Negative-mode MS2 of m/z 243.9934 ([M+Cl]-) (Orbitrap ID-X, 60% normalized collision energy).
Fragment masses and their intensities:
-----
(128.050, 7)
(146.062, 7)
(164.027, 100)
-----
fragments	164.027 C9H7ClN-, 146.062 C9H8NO-, 128.050 C9H6N-
formula	C10H8ClNO2
rdbe	7
smiles	O=C(O)Cc1cc2cc(Cl)ccc2[nH]1
